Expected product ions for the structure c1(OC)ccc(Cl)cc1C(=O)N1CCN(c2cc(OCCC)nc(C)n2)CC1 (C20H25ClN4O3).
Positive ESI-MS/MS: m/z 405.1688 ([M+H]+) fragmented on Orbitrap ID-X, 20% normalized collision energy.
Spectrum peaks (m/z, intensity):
mz 169.005 abund 27 C8H6ClO2+
mz 363.122 abund 19 C17H20ClN4O3+
mz 405.169 abund 100 C20H26ClN4O3+
